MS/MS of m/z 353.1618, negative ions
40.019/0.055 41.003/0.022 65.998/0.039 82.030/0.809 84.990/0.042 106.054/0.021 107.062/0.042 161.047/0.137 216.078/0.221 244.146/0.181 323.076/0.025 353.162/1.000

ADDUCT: [M-H]-
NEUTRAL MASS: 354.1692
CANDIDATE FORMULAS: C19H22N4O3 (-0.3 ppm), C10H24FN8O3P (-0.6 ppm), C11H24ClFN8O2 (-1.1 ppm), C14H25F3N4OS (-2.9 ppm), C16H23FN4O4 (-3.5 ppm); 27 CHNOPSFCl formulas within 5 ppm
FORMULA: C19H22N4O3
GROUPS: amide, secondary amine, benzene ring, piperidine
SMILES: Cc1oncc1C(=O)Nc1ccc(NC(=O)C2CC23CCNCC3)cc1
INSTRUMENT: Orbitrap ID-X, MSn scans merged into one pseudo-MS2
COLLISION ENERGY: stepped or merged NCE 20/40/45/60
